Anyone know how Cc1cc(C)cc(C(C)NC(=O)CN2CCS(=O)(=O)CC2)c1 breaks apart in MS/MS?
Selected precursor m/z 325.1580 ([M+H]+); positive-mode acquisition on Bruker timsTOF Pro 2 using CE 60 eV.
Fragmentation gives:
{105.071, 100} C8H9+
{133.102, 74} C10H13+
{91.055, 59} C7H7+
{117.071, 44} C9H9+
{115.055, 43} C9H7+
{131.086, 43} C10H11+
{118.078, 34} C9H10+
{148.043, 16} C5H10NO2S+
{79.055, 14}
{77.039, 13} C6H5+
{103.055, 12} C8H7+
{93.071, 8} C7H9+
{107.086, 6} C8H11+
{129.070, 4} C10H9+
{82.066, 2} C5H8N+
Ion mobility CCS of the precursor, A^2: 181.8
